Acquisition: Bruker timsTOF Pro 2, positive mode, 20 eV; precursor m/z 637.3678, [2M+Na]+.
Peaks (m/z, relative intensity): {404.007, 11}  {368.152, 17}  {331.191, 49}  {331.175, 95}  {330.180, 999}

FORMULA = C16H25N3O3
FRAGMENTS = 330.180 C16H25N3NaO3+
